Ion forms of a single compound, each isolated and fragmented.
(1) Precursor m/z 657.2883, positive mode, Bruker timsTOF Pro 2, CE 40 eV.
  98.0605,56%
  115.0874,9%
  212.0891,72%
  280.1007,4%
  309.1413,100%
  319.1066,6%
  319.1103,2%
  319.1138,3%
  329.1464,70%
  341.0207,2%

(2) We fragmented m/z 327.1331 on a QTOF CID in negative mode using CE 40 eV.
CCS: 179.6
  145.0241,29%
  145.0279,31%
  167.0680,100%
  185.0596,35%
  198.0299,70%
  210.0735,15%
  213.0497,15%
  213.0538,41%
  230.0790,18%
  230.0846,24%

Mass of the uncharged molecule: 328.1405 from 657.2883 as [2M+H]+, 328.1404 from 327.1331 as [M-H]-.
Composition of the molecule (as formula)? C16H19F3N2O2. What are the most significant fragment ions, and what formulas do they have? from the [M-H]- precursor, 213.0538 C11H8F3O-; 210.0735 C11H10F2NO-; 198.0299 C10H5F3O-; 167.0680 C10H9F2-; 145.0279 C7H4F3-. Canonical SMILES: CC(CC(=O)NC1CC(=O)N(C)C1)c1ccc(C(F)(F)F)cc1.
